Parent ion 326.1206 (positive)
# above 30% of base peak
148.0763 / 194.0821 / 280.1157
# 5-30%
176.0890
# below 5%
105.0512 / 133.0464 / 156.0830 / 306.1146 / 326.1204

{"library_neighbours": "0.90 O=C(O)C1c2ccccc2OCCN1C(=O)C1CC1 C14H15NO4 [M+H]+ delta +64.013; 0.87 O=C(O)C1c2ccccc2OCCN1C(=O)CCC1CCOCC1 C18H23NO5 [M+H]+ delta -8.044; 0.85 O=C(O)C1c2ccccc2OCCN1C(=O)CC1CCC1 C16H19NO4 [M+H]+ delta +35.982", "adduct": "[M+H]+", "neutral_mass": "325.1126", "candidate_formulas": "C13H18F3NO5 (-1.2 ppm), C16H17F2NO4 (+2.3 ppm), C13H25Cl2N3S (-4.0 ppm), C19H16FNO3 (+5.9 ppm); 51 CHNOPSFCl formulas within 10 ppm", "formula": "C16H17F2NO4", "fragments": "280.1157 C15H16F2NO2+, 176.0890 C8H12F2NO+, 133.0464 C6H7F2O+", "neutral_losses": "CH2O2 (formic acid (or H2O + CO)) to 280.1157", "smiles": "O=C(O)C1c2ccccc2OCCN1C(=O)CC1CC(F)(F)C1", "instrument": "Bruker timsTOF Pro 2", "collision_energy": "20 eV", "ccs": "169.6"}
